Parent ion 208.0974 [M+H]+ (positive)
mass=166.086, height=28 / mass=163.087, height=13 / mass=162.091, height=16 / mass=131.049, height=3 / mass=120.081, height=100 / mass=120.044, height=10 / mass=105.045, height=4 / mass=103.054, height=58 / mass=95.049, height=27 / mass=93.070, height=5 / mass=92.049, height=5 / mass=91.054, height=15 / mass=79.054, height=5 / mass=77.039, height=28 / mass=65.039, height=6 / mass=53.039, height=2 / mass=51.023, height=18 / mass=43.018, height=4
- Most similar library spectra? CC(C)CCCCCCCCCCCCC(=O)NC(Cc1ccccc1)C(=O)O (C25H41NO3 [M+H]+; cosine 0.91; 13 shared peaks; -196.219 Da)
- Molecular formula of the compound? C11H13NO3
- Neutral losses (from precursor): C2H2O (ketene) to 166.086, CH2O2 (formic acid (or H2O + CO)) to 162.091
- Ring/double-bond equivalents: 6
- Pathway, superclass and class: Amino acids and Peptides; Small peptides; Dipeptides
- Name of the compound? N-Acetyl-L-phenylalanine
- SMILES: CC(=O)NC(Cc1ccccc1)C(=O)O
- Found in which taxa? Caenorhabditis elegans
- Which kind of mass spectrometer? Orbitrap ID-X, MSn scans merged into one pseudo-MS2
- Which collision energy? stepped or merged NCE 15/20/40/60
